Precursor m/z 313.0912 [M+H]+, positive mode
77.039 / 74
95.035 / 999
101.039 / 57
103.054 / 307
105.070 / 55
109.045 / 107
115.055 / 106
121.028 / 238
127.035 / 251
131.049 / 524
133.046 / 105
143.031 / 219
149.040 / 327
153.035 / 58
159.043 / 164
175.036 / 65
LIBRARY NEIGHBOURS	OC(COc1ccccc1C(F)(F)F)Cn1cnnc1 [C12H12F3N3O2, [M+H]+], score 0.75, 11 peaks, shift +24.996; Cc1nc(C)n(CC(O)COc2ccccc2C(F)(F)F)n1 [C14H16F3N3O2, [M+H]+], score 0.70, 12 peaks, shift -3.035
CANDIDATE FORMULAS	C9H21N4O2PS2 (-1.4 ppm), C13H11F3N4O2 (+1.6 ppm), C16H13FN4S (-1.8 ppm), C9H13N8O3P (-2.9 ppm), C10H12N6O6 (+6.7 ppm); 61 CHNOPSFCl formulas within 10 ppm
FORMULA	C13H11F3N4O2
FRAGMENTS	143.031 C7H5F2O+, 131.049 C9H7O+, 127.035 C7H5F2+, 103.054 C8H7+, 95.035 C3H3N4+
DIAGNOSTIC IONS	77.039 = phenyl
RDBE	9
GROUPS	alcohol; nitrile; benzene ring; trifluoromethyl
SMILES	N#Cc1ncn(CC(O)COc2ccccc2C(F)(F)F)n1
NAME	1-{2-hydroxy-3-[2-(trifluoromethyl)phenoxy]propyl}-1H-1,2,4-triazole-3-carbonitrile
INSTRUMENT	Bruker timsTOF Pro 2
COLLISION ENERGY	40 eV
CCS	163.5
